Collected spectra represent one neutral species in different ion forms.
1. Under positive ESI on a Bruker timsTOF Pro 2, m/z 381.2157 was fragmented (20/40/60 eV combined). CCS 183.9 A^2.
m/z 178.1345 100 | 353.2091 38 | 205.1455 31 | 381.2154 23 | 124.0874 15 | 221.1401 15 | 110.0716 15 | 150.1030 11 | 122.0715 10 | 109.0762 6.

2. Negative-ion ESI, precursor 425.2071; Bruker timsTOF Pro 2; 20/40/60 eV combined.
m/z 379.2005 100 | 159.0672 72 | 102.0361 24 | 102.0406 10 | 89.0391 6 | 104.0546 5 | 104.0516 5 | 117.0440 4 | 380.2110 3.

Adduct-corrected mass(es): 380.2084 from 381.2157 as [M+H]+; 380.2089 from 425.2071 as [M+HCOO]-.
Top-ranked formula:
C19H24N8O
Main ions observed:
from the [M+HCOO]- precursor, 379.2005 C19H23N8O-
Resolved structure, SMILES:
Cc1cc(N2CCCC(NC(=O)Cn3nnc(-c4ccccc4)n3)C2)n(C)n1
